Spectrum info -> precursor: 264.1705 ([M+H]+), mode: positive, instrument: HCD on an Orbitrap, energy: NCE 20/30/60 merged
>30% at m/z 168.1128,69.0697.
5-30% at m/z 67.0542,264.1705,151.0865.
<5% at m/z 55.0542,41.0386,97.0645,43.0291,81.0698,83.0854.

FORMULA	C14H21N3O2
SMILES	C1CCCC1C(=O)Nc1nnc(CC2CCCC2)o1
